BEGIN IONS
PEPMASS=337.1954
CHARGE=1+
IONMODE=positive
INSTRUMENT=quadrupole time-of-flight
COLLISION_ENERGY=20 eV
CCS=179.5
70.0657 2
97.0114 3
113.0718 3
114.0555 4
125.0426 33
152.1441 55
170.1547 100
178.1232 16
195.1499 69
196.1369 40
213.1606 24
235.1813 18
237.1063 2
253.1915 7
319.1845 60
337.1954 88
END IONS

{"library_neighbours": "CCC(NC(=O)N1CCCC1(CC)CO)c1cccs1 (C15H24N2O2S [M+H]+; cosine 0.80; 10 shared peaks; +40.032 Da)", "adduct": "[M+H]+", "formula": "C18H28N2O2S", "neutral_losses": "H2O (water) to 319.1845", "groups": "alcohol; urea; pyrrolidine; thiophene", "smiles": "C1CCC(C2CCCN2C(=O)NC(CC)c2cccs2)C(O)C1"}
